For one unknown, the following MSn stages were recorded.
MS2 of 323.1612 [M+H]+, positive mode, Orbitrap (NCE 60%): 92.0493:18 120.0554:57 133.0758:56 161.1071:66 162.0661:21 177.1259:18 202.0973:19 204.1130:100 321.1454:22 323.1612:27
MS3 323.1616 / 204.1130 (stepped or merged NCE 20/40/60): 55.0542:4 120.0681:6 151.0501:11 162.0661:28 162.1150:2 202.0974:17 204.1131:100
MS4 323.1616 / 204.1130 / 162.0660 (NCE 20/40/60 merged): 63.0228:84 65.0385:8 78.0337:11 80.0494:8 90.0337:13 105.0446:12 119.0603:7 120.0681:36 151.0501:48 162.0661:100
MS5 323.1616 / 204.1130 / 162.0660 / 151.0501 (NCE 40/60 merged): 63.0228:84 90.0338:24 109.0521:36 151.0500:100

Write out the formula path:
C17H19N6O+, minus C6H5N3 gives C11H14N3O+, minus C3H6 gives C8H8N3O+
Question: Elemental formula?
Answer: C17H18N6O
Question: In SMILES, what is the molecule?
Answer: O=C(NCc1ccnc(N2CCCC2)c1)c1ccc2nccn2n1
